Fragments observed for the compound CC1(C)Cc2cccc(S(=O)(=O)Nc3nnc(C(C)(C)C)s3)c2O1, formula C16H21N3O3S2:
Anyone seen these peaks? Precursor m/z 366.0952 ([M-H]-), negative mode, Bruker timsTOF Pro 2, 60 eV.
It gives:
89.039 <2> = C7H5-; 91.019 <3> = C6H3O-; 103.968 <14>; 147.081 <16> = C10H11O-; 162.068 <6>; 235.017 <3>; 251.050 <100>
